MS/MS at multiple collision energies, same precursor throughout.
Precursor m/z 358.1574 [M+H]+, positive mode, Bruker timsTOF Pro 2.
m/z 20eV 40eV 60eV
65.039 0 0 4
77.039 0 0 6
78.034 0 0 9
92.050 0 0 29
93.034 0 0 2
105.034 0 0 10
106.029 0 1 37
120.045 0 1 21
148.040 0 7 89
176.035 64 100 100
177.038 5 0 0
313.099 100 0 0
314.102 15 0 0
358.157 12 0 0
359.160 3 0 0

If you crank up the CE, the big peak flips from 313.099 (C17H14FN2O3+) to 176.035 (C9H6NO3+).
Which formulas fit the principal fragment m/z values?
313.099 C17H14FN2O3+; 176.035 C9H6NO3+; 148.040 C8H6NO2+; 120.045 C7H6NO+; 106.029 C6H4NO+
Write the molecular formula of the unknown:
C19H20FN3O3
SMILES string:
CN(C)C(CNC(=O)c1ccc2c(c1)OCC(=O)N2)c1cccc(F)c1
